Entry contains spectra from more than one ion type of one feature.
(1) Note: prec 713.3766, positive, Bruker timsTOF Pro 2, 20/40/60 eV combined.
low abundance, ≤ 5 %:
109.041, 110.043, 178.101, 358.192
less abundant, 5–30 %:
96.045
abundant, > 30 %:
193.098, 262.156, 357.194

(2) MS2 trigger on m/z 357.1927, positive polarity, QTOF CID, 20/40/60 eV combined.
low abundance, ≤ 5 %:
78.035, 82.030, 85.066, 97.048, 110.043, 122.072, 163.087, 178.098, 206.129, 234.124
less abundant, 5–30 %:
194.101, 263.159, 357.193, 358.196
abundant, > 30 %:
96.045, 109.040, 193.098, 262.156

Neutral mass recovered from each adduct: 356.1847 from 713.3766 as [2M+H]+; 356.1854 from 357.1927 as [M+H]+.
{"formula": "C19H24N4O3", "fragments": "from the [2M+H]+ precursor, 357.194 C19H25N4O3+, 262.156 C14H20N3O2+, 193.098 C10H13N2O2+, 109.041 C5H5N2O+, 96.045 C5H6NO+", "smiles": "Cc1c(C(=O)N2CCC(Oc3ccncc3)C2)cnn1C1CCOCC1"}
